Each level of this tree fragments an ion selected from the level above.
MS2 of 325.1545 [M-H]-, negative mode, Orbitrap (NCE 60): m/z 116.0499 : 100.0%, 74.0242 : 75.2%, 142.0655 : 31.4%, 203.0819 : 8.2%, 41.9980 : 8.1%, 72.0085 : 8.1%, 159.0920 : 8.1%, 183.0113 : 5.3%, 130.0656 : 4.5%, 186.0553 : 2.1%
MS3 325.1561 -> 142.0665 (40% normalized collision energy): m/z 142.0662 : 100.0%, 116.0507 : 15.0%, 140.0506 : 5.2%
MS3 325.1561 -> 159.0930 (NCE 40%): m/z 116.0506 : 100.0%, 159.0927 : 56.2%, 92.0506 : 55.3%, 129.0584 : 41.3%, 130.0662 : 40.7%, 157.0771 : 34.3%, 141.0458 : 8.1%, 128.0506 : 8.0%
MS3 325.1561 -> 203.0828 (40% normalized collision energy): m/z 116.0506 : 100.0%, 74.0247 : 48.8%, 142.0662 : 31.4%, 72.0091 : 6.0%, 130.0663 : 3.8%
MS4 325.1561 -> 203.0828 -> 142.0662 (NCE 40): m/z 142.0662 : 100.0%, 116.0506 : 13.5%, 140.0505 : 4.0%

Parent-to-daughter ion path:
C19H21N2O3- -(C9H13NO3)-> C10H8N-
C19H21N2O3- -(C9H10O3)-> C10H11N2-
C19H21N2O3- -(C8H10O)-> C11H11N2O2- -(CH3NO2)-> C10H8N-
Q: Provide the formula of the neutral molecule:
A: C19H22N2O3
Q: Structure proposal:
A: O=C(CC1=CCCCC1)NC(Cc1c[nH]c2ccccc12)C(=O)O
